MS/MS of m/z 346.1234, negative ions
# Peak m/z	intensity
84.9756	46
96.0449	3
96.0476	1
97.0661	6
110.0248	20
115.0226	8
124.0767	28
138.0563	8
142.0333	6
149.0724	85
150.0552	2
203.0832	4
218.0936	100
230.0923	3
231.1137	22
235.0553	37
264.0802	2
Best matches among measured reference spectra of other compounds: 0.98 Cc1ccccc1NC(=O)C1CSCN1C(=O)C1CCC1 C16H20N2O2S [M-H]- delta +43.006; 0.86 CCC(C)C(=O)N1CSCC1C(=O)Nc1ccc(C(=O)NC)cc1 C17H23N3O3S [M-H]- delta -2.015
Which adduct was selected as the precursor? [M-H]-
Formula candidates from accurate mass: C17H21N3O3S (+0.9 ppm), C14H19F6NO2 (-3.8 ppm), C9H26ClN7OS2 (-6.3 ppm), C19H19F2NO3 (-7.6 ppm), C10H21F3N5O3P (-7.9 ppm); 70 CHNOPSFCl formulas within 10 ppm
Which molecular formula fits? C17H21N3O3S
Main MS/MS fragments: 235.0553 C11H11N2O2S-, 218.0936 C11H12N3O2-, 149.0724 C8H9N2O-, 124.0767 C7H10NO-, 84.9756 C3HOS-
Identify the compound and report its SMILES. NC(=O)Cc1ccc(NC(=O)C2CSCN2C(=O)C2CCC2)cc1
What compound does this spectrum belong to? N-[4-(carbamoylmethyl)phenyl]-3-cyclobutanecarbonyl-1,3-thiazolidine-4-carboxamide
Instrument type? Bruker timsTOF Pro 2
Energy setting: 40 eV
Collision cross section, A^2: 188.5
